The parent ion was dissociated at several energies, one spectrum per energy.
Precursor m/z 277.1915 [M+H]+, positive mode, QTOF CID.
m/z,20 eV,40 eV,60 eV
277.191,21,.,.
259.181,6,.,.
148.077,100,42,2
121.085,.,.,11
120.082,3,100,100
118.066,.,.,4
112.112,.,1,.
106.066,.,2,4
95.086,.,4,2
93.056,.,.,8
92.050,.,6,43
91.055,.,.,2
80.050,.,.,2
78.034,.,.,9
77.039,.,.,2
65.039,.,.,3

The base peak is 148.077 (C9H10NO+) when the collision energy is low and 120.082 (C8H10N+) when it is high.
Main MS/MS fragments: 148.077 C9H10NO+; 120.082 C8H10N+; 92.050 C6H6N+
Determine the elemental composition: C16H24N2O2
Output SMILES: O=C(CCCc1ccccn1)NCC1CCCCC1O
